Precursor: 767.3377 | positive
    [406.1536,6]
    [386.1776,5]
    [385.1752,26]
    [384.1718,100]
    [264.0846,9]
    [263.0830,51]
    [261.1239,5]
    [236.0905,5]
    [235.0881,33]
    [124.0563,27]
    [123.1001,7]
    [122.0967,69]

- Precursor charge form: [2M+H]+
- Assigned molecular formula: C21H22FN3O3
- Annotated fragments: 384.1718 C21H23FN3O3+; 263.0830 C13H12FN2O3+; 261.1239 C14H17N2O3+; 235.0881 C12H12FN2O2+; 122.0967 C8H12N+
- Can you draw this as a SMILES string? C1(=O)CC(C(=O)NCC(=O)Nc2cccc(C)c2C)CN1c1ccccc1F
- What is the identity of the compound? N-(2,3-dimethylphenyl)-2-{[1-(2-fluorophenyl)-5-oxopyrrolidin-3-yl]formamido}acetamide
- Which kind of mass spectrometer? Bruker timsTOF Pro 2
- Energy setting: stepped 20/40/60 eV
- Collision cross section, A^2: 259.3
